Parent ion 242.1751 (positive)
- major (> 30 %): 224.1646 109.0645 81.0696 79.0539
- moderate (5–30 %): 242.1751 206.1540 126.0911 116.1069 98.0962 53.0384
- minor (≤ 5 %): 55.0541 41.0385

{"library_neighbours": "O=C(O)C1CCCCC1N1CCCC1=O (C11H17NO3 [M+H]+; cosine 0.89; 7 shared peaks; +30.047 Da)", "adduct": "[M+H]+", "formula": "C13H23NO3", "neutral_losses": "H2O (water) to 224.1646", "smiles": "CC=CC=C(C)C(=O)NC(CO)C(C)(O)CC", "instrument": "Orbitrap ID-X", "collision_energy": "stepped or merged NCE 15/20/60"}
